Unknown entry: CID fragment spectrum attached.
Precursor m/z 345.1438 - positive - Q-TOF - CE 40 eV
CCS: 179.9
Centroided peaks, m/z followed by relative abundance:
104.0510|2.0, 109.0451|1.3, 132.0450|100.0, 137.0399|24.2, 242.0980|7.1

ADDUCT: [M+H]+
NEUTRAL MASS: 344.1359
FRAGMENTS: 242.0980 C15H13FNO+, 137.0399 C8H6FO+, 132.0450 C8H6NO+
FORMULA: C19H21FN2OS
GROUPS: amide; tertiary amine; thioether; benzene ring; aryl fluoride
SMILES: Cc1cccc(C(=O)Nc2ccccc2CN2CCSCC2)c1F
